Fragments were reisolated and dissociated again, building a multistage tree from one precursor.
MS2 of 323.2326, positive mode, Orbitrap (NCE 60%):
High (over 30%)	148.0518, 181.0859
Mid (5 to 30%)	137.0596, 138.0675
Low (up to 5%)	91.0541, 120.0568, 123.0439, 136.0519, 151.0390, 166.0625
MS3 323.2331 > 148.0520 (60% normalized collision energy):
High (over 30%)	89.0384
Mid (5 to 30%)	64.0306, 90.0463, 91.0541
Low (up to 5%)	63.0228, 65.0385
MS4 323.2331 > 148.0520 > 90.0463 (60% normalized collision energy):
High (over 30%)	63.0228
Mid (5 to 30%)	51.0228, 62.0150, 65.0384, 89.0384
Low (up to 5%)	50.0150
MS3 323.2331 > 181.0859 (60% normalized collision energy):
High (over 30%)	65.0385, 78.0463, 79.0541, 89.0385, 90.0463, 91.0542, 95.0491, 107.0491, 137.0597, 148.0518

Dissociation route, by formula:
C18H31N2O3+ -(C9H23N2O)-> C9H8O2+ -(C2H2O2)-> C7H6+
C18H31N2O3+ -(C8H18N2)-> C10H13O3+
Q: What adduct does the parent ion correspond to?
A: [M+H]+
Q: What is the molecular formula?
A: C18H30N2O3
Q: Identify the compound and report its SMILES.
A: CCC(C)N1CCN(Cc2cc(OC)c(OC)c(OC)c2)CC1
Q: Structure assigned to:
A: 1-(butan-2-yl)-4-(3,4,5-trimethoxybenzyl)piperazine
